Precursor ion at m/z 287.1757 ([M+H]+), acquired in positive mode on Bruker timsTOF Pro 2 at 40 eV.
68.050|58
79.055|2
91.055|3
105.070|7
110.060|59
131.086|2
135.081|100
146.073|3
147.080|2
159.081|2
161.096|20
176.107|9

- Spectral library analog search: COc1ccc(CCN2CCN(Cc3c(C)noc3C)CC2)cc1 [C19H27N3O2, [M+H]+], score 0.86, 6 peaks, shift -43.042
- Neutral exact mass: 286.1681
- Anyone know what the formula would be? C17H22N2O2
- Fragment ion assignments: 176.107 C11H14NO+; 161.096 C11H13O+; 135.081 C9H11O+; 110.060 C6H8NO+; 68.050 C4H6N+
- Propose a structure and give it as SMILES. COc1ccc2c(c1)CCCN(Cc1c(C)noc1C)C2
